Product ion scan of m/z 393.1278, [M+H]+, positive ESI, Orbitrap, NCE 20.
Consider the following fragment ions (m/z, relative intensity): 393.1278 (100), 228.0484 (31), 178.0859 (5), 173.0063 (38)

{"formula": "C19H21FN2O4S", "fragments": "228.0484 C10H11FNO2S+, 178.0859 C10H12NO2+, 173.0063 C7H6FO2S+", "smiles": "Cc1cc(S(=O)(=O)N2CC(Oc3cc(C)n(C4CC4)c(=O)c3)C2)ccc1F"}
